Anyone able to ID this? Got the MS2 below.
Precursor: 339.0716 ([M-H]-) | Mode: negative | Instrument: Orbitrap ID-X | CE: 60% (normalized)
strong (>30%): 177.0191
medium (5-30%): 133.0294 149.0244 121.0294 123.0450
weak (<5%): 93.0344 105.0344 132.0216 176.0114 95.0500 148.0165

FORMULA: C15H16O9
SMILES: O=c1ccc2ccc(O)c(OC3OC(CO)C(O)C(O)C3O)c2o1
NAME: Daphnetin-8-glucoside
MAIN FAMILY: Thymelaeaceae
